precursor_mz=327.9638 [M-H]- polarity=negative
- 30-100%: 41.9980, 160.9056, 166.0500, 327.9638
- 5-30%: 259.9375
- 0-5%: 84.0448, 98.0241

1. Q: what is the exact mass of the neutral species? 328.9721
2. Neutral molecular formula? C12H12BrNO3S
3. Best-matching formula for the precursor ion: C12H11BrNO3S-
4. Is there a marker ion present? 41.9980 = cyanate
5. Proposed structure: CC(O)(CNC(=O)c1cc(Br)cs1)c1ccco1
6. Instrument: Orbitrap ID-X
7. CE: 20% (normalized)
